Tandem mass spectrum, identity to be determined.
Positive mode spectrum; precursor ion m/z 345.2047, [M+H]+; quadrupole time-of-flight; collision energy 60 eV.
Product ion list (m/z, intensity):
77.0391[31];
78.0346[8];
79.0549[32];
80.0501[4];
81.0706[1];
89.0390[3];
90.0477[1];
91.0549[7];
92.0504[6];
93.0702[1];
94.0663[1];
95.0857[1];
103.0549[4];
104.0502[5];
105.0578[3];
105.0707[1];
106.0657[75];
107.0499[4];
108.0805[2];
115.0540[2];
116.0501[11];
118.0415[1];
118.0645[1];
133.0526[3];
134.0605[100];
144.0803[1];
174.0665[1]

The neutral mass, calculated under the [M+H]+ assumption, is 345.2047 - 1.0073 = 344.1974 Da.
My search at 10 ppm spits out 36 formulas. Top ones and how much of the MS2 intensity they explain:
C14H25FN6O3 +0.6 ppm, 92%
C15H29N4O3P -0.9 ppm, 93%
C17H24N6O2 +3.9 ppm, 95%
C14H28N6O2S -5.9 ppm, 91%
C22H24N4 -7.8 ppm, 60%
Tied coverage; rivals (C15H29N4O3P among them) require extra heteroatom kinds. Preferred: C17H24N6O2, +3.9 ppm, RDBE 9.
Interpreting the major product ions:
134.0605 C8H8NO+, loss of C9H17N5O
116.0501 C8H6N+, loss of C9H19N5O2
106.0657 C7H8N+, loss of C10H17N5O2
92.0504 C6H6N+, loss of C11H19N5O2
91.0549 C7H7+, loss of C10H18N6O2; benzyl/tropylium
79.0549 C6H7+, loss of C11H18N6O2
77.0391 C6H5+, loss of C11H20N6O2; phenyl
Identified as 3-{[5-(4-methoxy-4-methylazepan-1-yl)-1H-1,2,3,4-tetrazol-1-yl]methyl}benzamide (C17H24N6O2); SMILES: COC1(C)CCCN(c2nnnn2Cc2cccc(C(N)=O)c2)CC1
